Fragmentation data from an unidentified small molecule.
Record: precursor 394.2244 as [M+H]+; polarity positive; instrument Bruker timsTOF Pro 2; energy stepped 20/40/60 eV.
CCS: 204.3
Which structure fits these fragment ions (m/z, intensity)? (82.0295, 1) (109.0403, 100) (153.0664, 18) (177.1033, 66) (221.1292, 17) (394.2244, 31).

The [M+H]+ assignment implies a neutral mass of 394.2244 - 1.0073 = 393.2171 Da.
Of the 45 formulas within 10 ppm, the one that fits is C22H27N5O2 (+1.6 ppm, RDBE 12).
Candidate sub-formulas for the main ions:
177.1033 C10H13N2O+, loss of C12H15N3O
109.0403 C5H5N2O+, loss of C17H23N3O
Observed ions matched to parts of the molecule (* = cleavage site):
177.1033 *C(=O)c1cnn(C2CCCC2)c1C
So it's Cc1ccccc1-c1cc(NC(=O)c2cnn(C3CCCC3)c2C)n(CCO)n1, which fits C22H27N5O2.
